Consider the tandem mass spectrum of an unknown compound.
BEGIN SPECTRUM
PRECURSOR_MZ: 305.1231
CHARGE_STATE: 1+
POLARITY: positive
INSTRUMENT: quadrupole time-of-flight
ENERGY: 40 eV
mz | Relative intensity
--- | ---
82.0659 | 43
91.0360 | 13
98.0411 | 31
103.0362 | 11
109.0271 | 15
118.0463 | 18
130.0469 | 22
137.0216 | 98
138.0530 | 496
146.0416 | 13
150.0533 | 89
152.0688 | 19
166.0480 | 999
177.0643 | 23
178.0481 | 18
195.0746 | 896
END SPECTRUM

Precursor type [M+H]+; M(neutral) = 305.1231 - 1.0073 = 304.1158 Da.
Taking C12H15F3N4O2 from the 44 candidates at 10 ppm (+3.7 ppm error, RDBE 6).
Which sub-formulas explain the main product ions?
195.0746 C7H10F3N2O+, loss of C5H6N2O
166.0480 C6H7F3NO+, loss of C6H9N3O
150.0533 C6H7F3N+, loss of C6H9N3O2
138.0530 C5H7F3N+, loss of C7H9N3O2
137.0216 C5H4F3O+, loss of C7H12N4O
82.0659 C5H8N+, loss of C7H8F3N3O2
The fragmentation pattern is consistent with NC(=O)C1CN(Cc2noc(C3CC3)n2)CC1C(F)(F)F, formula C12H15F3N4O2.
